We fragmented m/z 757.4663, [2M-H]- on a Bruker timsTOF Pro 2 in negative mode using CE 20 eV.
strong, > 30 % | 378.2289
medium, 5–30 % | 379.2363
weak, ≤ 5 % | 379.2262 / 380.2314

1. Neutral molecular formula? C22H29N5O
2. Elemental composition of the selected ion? C44H57N10O2-
